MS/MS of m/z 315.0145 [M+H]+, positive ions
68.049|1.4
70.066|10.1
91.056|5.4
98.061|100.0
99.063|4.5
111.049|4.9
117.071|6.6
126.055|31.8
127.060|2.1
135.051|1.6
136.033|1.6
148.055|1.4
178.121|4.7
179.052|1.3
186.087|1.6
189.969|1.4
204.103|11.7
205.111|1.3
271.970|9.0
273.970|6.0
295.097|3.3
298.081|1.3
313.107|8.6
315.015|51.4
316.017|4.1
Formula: C12H12BrFN2O2
Groups: amide, lactam, benzene ring, aryl fluoride, aryl bromide
Smiles: CN1CC(C(=O)Nc2ccc(F)c(Br)c2)CC1=O
Instrument: Bruker timsTOF Pro 2
Collision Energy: stepped 20/40/60 eV
Ccs: 166.9
